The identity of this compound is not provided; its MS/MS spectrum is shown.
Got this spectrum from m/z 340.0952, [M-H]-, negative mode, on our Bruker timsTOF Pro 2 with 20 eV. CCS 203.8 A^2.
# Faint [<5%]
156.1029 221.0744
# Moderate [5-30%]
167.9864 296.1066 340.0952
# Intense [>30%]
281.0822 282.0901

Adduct [M-H]- -> M = 340.0952 + 1.0073 = 341.1025 Da
Of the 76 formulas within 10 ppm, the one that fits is C16H20ClNO5 (-1.5 ppm, RDBE 7).
The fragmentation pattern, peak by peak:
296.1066 C15H19ClNO3-, loss of carbon dioxide (CO2)
282.0901 C14H17ClNO3-, loss of C2H2O2
281.0822 C14H16ClNO3-, loss of C2H3O2
167.9864 C7H3ClNO2-, loss of C9H16O3
156.1029 C8H14NO2-, loss of C8H5ClO3
Fragmentation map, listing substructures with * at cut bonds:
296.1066 *COc1ccc(NC(=O)C2(OC)CCCCC2)cc1Cl
282.0901 *Oc1ccc(NC(=O)C2(OC)CCCCC2)cc1Cl
281.0822 *Oc1ccc(NC(=O)C2(OC)CCCCC2)cc1Cl
167.9864 *Oc1ccc(NC(*)=O)cc1Cl
Identified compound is 2-[2-chloro-4-(1-methoxycyclohexaneamido)phenoxy]acetic acid; C16H20ClNO5; COC1(C(=O)Nc2ccc(OCC(=O)O)c(Cl)c2)CCCCC1
